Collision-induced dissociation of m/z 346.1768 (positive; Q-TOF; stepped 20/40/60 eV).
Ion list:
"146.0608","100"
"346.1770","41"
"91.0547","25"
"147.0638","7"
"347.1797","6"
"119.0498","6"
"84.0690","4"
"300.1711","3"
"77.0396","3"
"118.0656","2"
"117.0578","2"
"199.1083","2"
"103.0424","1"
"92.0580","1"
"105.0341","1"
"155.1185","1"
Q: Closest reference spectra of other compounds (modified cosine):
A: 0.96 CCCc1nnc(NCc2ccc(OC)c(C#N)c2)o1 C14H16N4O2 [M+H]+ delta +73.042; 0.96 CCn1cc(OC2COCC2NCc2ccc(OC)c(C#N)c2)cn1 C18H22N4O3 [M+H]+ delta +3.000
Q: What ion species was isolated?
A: [M+H]+
Q: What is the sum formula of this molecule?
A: C18H23N3O4
Q: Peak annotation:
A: 146.0608 C9H8NO+, 119.0498 C8H7O+, 91.0547 C7H7+
Q: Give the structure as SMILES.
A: COc1ccc(CN2CCN(C3(C(=O)O)CCOC3)CC2)cc1C#N
